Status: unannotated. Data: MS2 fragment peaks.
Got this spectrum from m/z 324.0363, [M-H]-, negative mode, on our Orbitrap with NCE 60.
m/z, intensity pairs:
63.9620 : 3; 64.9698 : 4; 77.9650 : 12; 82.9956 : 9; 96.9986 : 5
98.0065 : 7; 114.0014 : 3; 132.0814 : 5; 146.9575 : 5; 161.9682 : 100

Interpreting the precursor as [M-H]- gives M = 324.0363 + 1.0073, i.e. 325.0436 Da.
Note: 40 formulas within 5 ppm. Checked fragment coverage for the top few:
C9H16ClN5O2S2 +0.6 ppm, 100%
C8H16N5O3PS2 +1.1 ppm, 100%
C14H15NO4S2 -2.1 ppm, 100%
Candidate C14H15NO4S2 preferred (-2.1 ppm, RDBE 8); candidates such as C9H16ClN5O2S2 achieve the same coverage only with more heteroatom kinds.
Given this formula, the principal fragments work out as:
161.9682 C4H4NO2S2-, loss of C10H10O2
146.9575 C4H3O2S2-, loss of C10H11NO2
132.0814 C9H10N-, loss of C5H4O4S2
82.9956 C4H3S-, loss of C10H11NO4S
77.9650 NO2S-, loss of C14H14O2S
The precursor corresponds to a C14H15NO4S2 species with structure O=C(O)Cc1ccc(CCNS(=O)(=O)c2ccsc2)cc1.
